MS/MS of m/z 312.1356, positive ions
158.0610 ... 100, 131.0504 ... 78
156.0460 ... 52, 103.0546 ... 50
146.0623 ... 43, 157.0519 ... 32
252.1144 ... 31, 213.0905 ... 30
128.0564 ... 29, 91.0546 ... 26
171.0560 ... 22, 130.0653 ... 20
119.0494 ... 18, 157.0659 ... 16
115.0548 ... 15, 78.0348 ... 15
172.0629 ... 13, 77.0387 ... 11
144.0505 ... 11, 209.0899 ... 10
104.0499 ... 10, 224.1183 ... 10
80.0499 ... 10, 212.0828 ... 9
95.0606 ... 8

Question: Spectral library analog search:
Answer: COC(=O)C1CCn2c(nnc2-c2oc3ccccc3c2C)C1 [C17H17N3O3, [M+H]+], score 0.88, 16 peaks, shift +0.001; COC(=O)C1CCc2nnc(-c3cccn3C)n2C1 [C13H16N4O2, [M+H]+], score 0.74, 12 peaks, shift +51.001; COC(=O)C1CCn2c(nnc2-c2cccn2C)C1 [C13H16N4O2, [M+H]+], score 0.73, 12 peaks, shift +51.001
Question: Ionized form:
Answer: [M+H]+
Question: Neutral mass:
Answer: 311.1270
Question: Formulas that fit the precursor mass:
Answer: C15H22NO4P (-1.0 ppm), C11H23Cl2N5O (+1.2 ppm), C10H17N9OS (+2.1 ppm), C17H17N3O3 (+4.3 ppm), C12H17F4N3O2 (+8.5 ppm); 35 CHNOPSFCl formulas within 10 ppm
Question: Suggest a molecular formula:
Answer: C17H17N3O3
Question: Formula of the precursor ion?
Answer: C17H18N3O3+
Question: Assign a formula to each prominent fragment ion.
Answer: 252.1144 C15H14N3O+, 131.0504 C9H7O+, 103.0546 C8H7+
Question: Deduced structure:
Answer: COC(=O)C1CCc2nnc(-c3oc4ccccc4c3C)n2C1
Question: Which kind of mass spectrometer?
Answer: Bruker timsTOF Pro 2
Question: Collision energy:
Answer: 60 eV
Question: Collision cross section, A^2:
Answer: 173.3
